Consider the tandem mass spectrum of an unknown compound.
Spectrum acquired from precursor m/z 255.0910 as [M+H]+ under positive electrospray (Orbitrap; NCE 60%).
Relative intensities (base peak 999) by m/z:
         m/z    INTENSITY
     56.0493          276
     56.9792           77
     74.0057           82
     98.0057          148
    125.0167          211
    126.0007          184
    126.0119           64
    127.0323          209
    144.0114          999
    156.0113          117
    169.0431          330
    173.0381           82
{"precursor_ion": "C10H15N4O2S+", "formula": "C10H14N4O2S", "groups": "amide; lactam; primary amine; piperazine; thiazole", "smiles": "NCCc1nc(C(=O)N2CCNC(=O)C2)cs1"}
